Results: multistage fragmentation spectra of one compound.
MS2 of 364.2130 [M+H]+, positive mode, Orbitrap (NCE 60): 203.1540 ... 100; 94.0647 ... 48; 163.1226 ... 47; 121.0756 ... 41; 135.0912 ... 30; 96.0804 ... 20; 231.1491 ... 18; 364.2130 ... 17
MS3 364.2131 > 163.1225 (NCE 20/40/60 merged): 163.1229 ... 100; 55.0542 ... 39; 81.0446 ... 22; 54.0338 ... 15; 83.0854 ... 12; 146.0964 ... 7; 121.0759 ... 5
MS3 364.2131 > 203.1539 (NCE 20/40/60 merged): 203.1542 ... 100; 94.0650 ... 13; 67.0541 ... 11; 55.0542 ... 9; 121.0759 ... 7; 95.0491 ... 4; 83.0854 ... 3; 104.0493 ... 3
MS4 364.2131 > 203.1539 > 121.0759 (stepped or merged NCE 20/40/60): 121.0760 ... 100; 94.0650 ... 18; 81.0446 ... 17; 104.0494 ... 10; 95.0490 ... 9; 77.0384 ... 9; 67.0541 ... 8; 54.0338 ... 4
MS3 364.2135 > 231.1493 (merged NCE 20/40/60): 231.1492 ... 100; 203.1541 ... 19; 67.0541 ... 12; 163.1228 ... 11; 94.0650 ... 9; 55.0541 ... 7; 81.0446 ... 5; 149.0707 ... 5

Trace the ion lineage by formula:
C21H26N5O+ -(C11H11N3O)-> C10H15N2+
C21H26N5O+ -(C8H7N3O)-> C13H19N2+ -(C6H10)-> C7H9N2+
C21H26N5O+ -(C7H7N3)-> C14H19N2O+
- Molecular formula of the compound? C21H25N5O
- Structure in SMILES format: O=C(Nc1ccc2[nH]ncc2c1)C1CCn2c(cnc2C2CCCCC2)C1
